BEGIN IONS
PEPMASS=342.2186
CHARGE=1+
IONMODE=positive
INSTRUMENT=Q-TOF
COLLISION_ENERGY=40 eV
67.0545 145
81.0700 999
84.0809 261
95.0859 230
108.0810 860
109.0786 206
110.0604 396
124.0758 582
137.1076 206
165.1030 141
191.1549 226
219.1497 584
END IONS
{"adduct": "[M+H]+", "neutral_mass": "341.2103", "fragments": "219.1497 C13H19N2O+, 108.0810 C7H10N+, 81.0700 C6H9+", "formula": "C20H27N3O2", "groups": "amide; methoxy; aniline nitrogen; nitrile; benzene ring; piperidine", "name": "1-{4-[(3-methoxyphenyl)amino]piperidine-1-carbonyl}cyclohexane-1-carbonitrile", "smiles": "COc1cccc(NC2CCN(C(=O)C3(C#N)CCCCC3)CC2)c1"}
